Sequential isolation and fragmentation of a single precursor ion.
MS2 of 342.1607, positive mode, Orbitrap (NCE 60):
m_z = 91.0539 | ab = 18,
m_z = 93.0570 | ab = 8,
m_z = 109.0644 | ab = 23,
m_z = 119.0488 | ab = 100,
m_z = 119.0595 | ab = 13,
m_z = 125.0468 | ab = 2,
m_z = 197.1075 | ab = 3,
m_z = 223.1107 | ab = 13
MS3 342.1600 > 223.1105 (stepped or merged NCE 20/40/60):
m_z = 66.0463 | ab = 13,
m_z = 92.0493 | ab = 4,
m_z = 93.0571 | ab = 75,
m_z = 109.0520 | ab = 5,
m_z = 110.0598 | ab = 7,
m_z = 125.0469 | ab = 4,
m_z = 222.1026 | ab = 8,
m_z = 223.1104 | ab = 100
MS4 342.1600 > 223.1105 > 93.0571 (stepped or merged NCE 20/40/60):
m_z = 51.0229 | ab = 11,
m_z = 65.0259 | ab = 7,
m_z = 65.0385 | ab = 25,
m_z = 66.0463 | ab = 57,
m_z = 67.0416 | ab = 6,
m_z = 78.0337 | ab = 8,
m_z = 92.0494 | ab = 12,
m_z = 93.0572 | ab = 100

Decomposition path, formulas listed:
C22H20N3O+ -(C8H7O)-> C14H13N3+ -(C8H6N2)-> C6H7N+
{"adduct": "[M+H]+", "formula": "C22H19N3O", "name": "3-methyl-N-{7-methyl-2-phenylimidazo[1,2-a]pyridin-3-yl}benzamide", "smiles": "Cc1cccc(C(=O)Nc2c(-c3ccccc3)nc3cc(C)ccn23)c1"}
